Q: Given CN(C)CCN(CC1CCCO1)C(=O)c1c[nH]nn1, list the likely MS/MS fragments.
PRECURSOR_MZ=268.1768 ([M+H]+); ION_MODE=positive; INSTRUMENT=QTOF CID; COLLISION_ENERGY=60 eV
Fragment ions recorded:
# dominant (>30%)
96.0199
# intermediate (5-30%)
65.0386 68.0489 72.0800 83.0590 84.0689 95.0364 139.0625
CCS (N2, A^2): 160.6
